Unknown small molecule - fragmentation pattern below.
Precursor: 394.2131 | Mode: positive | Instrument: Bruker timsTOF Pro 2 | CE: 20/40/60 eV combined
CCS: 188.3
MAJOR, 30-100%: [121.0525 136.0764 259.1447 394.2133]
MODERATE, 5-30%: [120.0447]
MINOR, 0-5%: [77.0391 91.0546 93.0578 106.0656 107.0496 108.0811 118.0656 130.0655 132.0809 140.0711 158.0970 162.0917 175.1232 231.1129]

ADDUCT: [M+H]+
FORMULA: C23H27N3O3
SMILES: C1CN(C(=O)C2CC(=O)N(c3ccccc3OC)C2)CCCN1c1ccccc1
